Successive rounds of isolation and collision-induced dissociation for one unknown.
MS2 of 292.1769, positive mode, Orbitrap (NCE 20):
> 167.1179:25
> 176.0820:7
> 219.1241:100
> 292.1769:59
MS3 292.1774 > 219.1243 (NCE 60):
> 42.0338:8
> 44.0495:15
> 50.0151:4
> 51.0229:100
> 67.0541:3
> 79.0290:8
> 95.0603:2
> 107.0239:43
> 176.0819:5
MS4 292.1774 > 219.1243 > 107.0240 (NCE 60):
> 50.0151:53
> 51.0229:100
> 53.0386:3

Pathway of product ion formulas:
C14H22N5O2+ -(C3H7NO)-> C11H15N4O+ -(C6H12N2)-> C5H3N2O+
Question: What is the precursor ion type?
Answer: [M+H]+
Question: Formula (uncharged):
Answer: C14H21N5O2
Question: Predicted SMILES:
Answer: CN(C)C(=O)CN1CCC(NC(=O)c2ccnnc2)CC1
